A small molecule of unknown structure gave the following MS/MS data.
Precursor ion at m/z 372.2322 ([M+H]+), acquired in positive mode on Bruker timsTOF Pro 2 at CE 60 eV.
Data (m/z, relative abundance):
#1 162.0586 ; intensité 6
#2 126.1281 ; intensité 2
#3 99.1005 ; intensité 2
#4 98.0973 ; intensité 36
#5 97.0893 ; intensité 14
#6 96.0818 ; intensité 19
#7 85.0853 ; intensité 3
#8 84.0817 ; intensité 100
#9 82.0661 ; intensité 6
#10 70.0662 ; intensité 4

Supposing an [M+H]+ ion, M works out to 372.2322 - 1.0073 = 371.2249 Da.
Q: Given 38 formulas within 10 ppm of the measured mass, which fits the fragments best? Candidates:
C16H27F2N7O +1.1 ppm, 97%
C18H33N3O3S +1.8 ppm, 97%
C19H26FN7 +4.2 ppm, 97%
C16H30FN7S -4.9 ppm, 97%
C18H33N3O3S and C19H26FN7 tie on the fragments. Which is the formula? C18H33N3O3S (+1.8 ppm, RDBE 4).
Diagnostic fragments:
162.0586 C6H12NO2S+, loss of C12H22N2O
98.0973 C6H12N+, loss of C12H22N2O3S
97.0893 C6H11N+, loss of C12H23N2O3S
96.0818 C6H10N+, loss of C12H24N2O3S
84.0817 C5H10N+, loss of C13H24N2O3S; tetrahydropyridinium (piperidine type)
82.0661 C5H8N+, loss of C13H26N2O3S
70.0662 C4H8N+, loss of C14H26N2O3S; pyrrolinium (proline/pyrrolidine immonium)
Each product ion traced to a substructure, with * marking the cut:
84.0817 *C1CCN(*)CC1
82.0661 *C1CCN(*)CC1
70.0662 *N1CCCC1
It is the C18H33N3O3S compound drawn as CC1CCCC(C)N1C(=O)CN1CCC(S(=O)(=O)N2CCCC2)CC1.
